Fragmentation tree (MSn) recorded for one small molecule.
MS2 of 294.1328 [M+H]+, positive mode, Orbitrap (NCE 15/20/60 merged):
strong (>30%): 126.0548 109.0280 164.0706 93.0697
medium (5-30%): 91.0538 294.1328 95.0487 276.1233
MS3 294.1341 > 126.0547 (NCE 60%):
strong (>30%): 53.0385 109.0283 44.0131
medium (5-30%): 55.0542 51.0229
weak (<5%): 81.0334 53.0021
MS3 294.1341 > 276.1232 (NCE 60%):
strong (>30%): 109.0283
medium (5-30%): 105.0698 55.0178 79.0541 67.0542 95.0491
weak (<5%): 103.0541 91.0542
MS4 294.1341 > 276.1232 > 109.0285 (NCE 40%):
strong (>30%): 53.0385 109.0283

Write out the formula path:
C15H20NO5+ -(C9H12O3)-> C6H8NO2+
C15H20NO5+ -(H2O)-> C15H18NO4+ -(C9H13NO2)-> C6H5O2+
Provide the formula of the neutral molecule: C15H19NO5. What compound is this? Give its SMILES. O=C(O)C1CC2(CC(NC(=O)c3cc(C)co3)CCO2)C1.
